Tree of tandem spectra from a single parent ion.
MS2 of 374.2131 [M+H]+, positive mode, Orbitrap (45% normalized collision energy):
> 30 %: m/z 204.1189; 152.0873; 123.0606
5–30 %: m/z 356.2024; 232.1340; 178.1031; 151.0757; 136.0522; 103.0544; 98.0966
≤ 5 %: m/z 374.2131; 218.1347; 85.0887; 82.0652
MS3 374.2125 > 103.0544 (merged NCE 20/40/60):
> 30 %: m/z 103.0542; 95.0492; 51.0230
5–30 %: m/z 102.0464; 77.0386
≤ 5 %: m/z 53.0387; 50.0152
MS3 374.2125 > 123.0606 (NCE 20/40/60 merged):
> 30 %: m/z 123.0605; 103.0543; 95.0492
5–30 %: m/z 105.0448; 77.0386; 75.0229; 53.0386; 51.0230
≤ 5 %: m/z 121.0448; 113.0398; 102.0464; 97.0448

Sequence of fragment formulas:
C22H29FNO3+ -(C14H22FNO3)-> C8H7+
C22H29FNO3+ -(C14H21NO3)-> C8H8F+
Which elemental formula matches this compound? C22H28FNO3. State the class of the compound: Benzenoids > Benzene and substituted derivatives > Methoxybenzenes. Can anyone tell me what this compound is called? Volinanserin. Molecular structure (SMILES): COc1cccc(C(O)C2CCN(CCc3ccc(F)cc3)CC2)c1OC.
